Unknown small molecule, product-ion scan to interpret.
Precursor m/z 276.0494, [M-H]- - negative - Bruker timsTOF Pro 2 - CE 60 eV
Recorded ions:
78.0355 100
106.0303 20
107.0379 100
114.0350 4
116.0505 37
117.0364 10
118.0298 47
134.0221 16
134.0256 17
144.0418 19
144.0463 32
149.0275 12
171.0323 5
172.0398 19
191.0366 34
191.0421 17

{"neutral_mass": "277.0562", "precursor_ion": "C11H9F3NO4-", "fragments": "118.0298 C7H4NO-; 116.0505 C8H6N-; 107.0379 C6H5NO-", "formula": "C11H10F3NO4", "rdbe": "6", "name": "2-hydroxy-5-(3,3,3-trifluoro-2-methylpropanamido)benzoic acid", "smiles": "CC(C(=O)Nc1ccc(O)c(C(=O)O)c1)C(F)(F)F"}
